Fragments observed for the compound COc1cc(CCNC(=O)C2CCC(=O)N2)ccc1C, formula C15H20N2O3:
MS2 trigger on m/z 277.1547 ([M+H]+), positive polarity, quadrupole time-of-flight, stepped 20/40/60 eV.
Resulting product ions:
77.039: 2% [C6H5+]
84.045: 22% [C4H6NO+]
91.055: 18% [C7H7+]
103.055: 3% [C8H7+]
104.062: 3% [C8H8+]
115.055: 7% [C9H7+]
117.071: 10% [C9H9+]
119.049: 4% [C8H7O+]
119.086: 14% [C9H11+]
134.073: 10% [C9H10O+]
149.097: 100% [C10H13O+]
166.123: 35% [C10H16NO+]
232.134: 3% [C14H18NO2+]
259.145: 3% [C15H19N2O2+]
277.155: 31% [C15H21N2O3+]
